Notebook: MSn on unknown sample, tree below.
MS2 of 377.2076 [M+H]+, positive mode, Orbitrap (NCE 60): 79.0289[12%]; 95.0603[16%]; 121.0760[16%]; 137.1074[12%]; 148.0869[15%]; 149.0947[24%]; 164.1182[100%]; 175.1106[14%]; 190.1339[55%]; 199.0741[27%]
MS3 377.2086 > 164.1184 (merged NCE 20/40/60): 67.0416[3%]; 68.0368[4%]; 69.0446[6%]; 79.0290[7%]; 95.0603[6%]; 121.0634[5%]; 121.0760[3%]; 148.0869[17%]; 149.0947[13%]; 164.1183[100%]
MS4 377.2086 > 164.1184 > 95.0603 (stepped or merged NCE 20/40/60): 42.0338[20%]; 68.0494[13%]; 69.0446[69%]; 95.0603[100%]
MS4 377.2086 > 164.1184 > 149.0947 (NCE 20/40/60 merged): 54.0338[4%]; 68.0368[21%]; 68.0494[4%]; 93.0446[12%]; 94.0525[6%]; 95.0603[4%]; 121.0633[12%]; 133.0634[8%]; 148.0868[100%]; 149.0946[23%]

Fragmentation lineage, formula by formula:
C21H25N6O+ -(C12H11N3O)-> C9H14N3+ -(CH3)-> C8H11N3+
Formula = C21H24N6O
Smiles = c1c(N2CCN(c3ccnc(C(C)C)n3)CC2)c(-c2ccccc2)n[nH]c1=O
